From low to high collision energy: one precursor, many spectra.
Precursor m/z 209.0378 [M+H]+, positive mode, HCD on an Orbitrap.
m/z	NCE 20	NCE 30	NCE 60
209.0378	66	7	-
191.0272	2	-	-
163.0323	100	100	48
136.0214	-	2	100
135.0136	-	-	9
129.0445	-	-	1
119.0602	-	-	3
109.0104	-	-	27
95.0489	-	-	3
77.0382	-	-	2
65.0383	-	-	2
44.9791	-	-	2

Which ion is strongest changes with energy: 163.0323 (C8H7N2S+) at the low end, 136.0214 (C7H6NS+) at the high end.
{"fragments": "163.0323 C8H7N2S+, 136.0214 C7H6NS+", "formula": "C9H8N2O2S", "smiles": "O=C(O)CNc1nc2ccccc2s1"}
